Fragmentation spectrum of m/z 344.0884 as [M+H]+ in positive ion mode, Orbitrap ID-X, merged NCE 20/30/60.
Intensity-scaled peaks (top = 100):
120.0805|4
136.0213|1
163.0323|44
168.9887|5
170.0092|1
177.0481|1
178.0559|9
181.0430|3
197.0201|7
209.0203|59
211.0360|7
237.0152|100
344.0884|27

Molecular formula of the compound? C17H17N3OS2. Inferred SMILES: Cc1ccccc1NC(=O)CSc1ncnc2sc(C)c(C)c12.
